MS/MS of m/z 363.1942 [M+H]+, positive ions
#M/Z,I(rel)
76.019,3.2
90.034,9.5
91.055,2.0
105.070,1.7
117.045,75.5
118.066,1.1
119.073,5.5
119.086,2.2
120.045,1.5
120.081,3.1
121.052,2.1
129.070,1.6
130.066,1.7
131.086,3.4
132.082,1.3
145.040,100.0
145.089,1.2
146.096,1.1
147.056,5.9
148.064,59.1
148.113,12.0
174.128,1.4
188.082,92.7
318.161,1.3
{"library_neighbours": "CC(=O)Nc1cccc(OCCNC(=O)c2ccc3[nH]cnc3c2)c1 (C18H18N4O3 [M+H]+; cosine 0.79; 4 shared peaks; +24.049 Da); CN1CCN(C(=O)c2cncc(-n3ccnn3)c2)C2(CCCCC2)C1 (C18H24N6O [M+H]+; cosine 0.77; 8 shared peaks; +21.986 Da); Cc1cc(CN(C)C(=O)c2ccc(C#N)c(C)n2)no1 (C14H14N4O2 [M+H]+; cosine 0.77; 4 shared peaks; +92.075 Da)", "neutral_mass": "362.1855", "candidate_formulas": "C20H22N6O (+3.9 ppm), C16H28ClFN4O2 (-4.3 ppm), C21H27FO4 (-6.7 ppm), C14H27ClN6O3 (+10.0 ppm); 56 CHNOPSFCl formulas within 10 ppm", "formula": "C20H22N6O", "groups": "amide; secondary amine; benzene ring; pyridine; piperazine", "smiles": "CCc1ccc(C2CNCCN2C(=O)c2cncc(-n3ccnn3)c2)cc1", "instrument": "Bruker timsTOF Pro 2", "collision_energy": "40 eV", "ccs": "199.7"}
